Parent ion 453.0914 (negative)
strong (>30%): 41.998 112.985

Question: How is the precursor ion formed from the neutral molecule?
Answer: [M-H]-
Question: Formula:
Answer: C18H22N4O6S2
Question: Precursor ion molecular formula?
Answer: C18H21N4O6S2-
Question: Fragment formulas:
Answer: 41.998 CNO-
Question: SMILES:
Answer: O=S(=O)(c1cc(C(=O)NS(=O)(=O)N2CCc3ccccc32)n(C)c1)N1CCOCC1
Question: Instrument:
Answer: Orbitrap ID-X
Question: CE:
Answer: NCE 45
